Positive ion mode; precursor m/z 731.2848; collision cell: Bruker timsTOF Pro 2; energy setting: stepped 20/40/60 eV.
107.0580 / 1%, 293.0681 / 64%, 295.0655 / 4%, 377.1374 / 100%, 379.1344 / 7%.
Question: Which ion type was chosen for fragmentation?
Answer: [2M+Na]+
Question: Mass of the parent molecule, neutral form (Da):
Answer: 354.1474
Question: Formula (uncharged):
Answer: C14H22N6O3S
Question: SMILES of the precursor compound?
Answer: c1c(C)nn(C)c1N1CCCC(NS(=O)(=O)N(C)CCC#N)C1=O
